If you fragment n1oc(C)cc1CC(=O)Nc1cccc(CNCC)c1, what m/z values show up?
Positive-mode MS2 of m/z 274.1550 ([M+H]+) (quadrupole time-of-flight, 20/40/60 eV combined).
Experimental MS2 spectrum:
77.0392 79 C6H5+
82.0294 31 C4H4NO+
96.0450 27 C5H6NO+
97.0527 77 C5H7NO+
104.0501 64 C7H6N+
106.0657 54 C7H8N+
118.0655 26 C8H8N+
130.0657 27 C9H8N+
132.0448 215 C8H6NO+
146.0614 24 C9H8NO+
169.0762 28 C11H9N2+
173.1078 20 C11H13N2+
185.0716 47 C11H9N2O+
187.0869 32 C11H11N2O+
199.0870 180 C12H11N2O+
201.0997 60
229.0983 999 C13H13N2O2+
274.1552 63 C15H20N3O2+
